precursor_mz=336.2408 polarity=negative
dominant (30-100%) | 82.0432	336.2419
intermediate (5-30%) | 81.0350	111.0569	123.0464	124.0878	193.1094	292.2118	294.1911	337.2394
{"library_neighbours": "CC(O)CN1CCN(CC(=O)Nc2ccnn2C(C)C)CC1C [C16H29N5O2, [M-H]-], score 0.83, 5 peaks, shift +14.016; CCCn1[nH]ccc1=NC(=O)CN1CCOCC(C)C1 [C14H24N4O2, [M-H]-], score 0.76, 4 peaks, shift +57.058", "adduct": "[M-H]-", "formula": "C17H31N5O2", "fragments": "294.1911 C14H24N5O2-, 193.1094 C9H13N4O-, 124.0878 C6H10N3-", "neutral_losses": "C3H6 (propene) to 294.1911", "smiles": "CCCn1[nH]ccc1=NC(=O)CN1CCN(CC(C)O)C(CC)C1", "instrument": "Bruker timsTOF Pro 2", "collision_energy": "40 eV", "ccs": "190.3"}
